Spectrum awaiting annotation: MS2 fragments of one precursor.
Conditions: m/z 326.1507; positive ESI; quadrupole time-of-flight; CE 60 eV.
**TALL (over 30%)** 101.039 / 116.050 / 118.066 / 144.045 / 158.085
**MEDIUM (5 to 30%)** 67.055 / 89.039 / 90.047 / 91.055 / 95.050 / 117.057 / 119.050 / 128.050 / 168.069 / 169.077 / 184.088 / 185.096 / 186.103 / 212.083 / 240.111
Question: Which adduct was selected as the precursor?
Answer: [M+H]+
Question: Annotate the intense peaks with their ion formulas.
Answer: 144.045 C9H6NO+; 118.066 C8H8N+; 116.050 C8H6N+
Question: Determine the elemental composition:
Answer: C18H19N3O3
Question: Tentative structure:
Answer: O=C(O)C1CCC(C(=O)Nc2cccc(-c3ccnc(C)n3)c2)C1
